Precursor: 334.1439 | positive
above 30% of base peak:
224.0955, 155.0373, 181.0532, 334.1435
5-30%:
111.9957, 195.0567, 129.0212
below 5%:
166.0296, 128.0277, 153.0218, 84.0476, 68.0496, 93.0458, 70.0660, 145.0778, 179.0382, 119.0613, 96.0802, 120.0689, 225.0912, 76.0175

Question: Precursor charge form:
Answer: [M+H]+
Question: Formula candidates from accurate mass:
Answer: C13H20F5NO3 (+0.9 ppm), C16H20ClN5O (+3.0 ppm), C16H19F4NO2 (+4.3 ppm), C18H23NO3S (-9.7 ppm); 55 CHNOPSFCl formulas within 10 ppm
Question: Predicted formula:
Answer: C16H20ClN5O
Question: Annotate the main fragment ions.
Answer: 224.0955 C11H15ClN3+, 181.0532 C9H10ClN2+, 155.0373 C7H8ClN2+, 153.0218 C7H6ClN2+, 129.0212 C5H6ClN2+, 111.9957 C5H3ClN+
Question: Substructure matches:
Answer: tertiary amine; pyridine; piperazine; pyrimidine; aryl chloride
Question: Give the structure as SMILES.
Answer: Cc1cc(O)nc(C(C)N2CCN(c3ncccc3Cl)CC2)n1
Question: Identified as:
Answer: 2-{1-[4-(3-chloropyridin-2-yl)piperazin-1-yl]ethyl}-6-methylpyrimidin-4-ol
Question: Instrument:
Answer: Bruker timsTOF Pro 2
Question: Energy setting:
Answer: 20/40/60 eV combined
Question: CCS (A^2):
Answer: 178.1
